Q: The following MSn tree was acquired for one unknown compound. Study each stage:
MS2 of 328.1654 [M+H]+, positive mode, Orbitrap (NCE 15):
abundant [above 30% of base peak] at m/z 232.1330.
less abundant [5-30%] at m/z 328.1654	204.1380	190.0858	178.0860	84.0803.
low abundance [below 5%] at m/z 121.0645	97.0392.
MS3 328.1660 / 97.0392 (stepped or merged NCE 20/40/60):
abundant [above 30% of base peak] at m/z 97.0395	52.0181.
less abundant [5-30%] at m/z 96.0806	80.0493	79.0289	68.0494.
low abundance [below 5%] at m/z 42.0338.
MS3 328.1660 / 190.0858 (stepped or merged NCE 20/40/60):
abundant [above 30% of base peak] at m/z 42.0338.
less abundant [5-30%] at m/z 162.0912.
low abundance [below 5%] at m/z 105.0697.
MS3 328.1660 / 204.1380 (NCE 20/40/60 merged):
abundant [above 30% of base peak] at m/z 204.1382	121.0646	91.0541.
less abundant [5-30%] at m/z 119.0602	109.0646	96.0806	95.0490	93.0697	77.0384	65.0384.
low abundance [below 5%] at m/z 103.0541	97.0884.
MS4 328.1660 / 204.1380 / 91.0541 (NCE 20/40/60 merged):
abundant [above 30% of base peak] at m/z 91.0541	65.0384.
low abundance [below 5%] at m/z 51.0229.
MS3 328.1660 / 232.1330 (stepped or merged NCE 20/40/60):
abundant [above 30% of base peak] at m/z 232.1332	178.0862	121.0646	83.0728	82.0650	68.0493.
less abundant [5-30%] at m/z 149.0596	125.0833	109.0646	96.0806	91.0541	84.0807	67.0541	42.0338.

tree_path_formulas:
C18H22N3O3+, minus C14H17NO2 gives C4H5N2O+
C18H22N3O3+, minus C7H10N2O gives C11H12NO2+
C18H22N3O3+, minus C5H4N2O2 gives C13H18NO+, minus C6H11NO gives C7H7+
C18H22N3O3+, minus C4H4N2O gives C14H18NO2+
Formula: C18H21N3O3
Smiles: Cc1cccc(OCC(=O)N2CCC(Oc3cnccn3)CC2)c1
